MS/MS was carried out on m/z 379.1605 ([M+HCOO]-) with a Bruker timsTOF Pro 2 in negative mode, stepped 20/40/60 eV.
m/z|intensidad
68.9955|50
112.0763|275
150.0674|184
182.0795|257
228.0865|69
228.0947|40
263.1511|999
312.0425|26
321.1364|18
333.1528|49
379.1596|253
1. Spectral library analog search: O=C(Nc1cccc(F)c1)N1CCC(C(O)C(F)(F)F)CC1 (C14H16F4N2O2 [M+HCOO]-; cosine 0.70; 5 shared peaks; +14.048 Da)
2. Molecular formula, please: C14H21F3N4O2
3. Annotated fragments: 263.1511 C13H19N4O2-; 182.0795 C7H11F3NO-; 150.0674 C7H8N3O-; 112.0763 C6H10NO-; 68.9955 CF3-
4. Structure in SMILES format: Cn1cc(CCNC(=O)N2CCC(C(O)C(F)(F)F)CC2)cn1
5. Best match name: N-[2-(1-methyl-1H-pyrazol-4-yl)ethyl]-4-(2,2,2-trifluoro-1-hydroxyethyl)piperidine-1-carboxamide
